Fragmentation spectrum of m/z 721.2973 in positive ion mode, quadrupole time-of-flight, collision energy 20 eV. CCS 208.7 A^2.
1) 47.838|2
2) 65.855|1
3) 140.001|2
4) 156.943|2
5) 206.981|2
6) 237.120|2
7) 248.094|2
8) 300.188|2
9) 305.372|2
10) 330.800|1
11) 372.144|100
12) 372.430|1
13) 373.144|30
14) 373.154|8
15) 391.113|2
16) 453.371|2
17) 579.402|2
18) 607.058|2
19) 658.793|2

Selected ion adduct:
[2M+Na]+
Monoisotopic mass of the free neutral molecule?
349.1539
Suggest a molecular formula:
C19H19N5O2
What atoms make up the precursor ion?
C38H38N10NaO4+
MS2 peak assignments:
372.144 C19H19N5NaO2+
Predicted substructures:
amide, benzene ring, pyridine, imidazole
Best-matching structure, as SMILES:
Cc1nc2cc(C(=O)Nc3cc(C(=O)NC4CC4)ccc3C)cnc2[nH]1
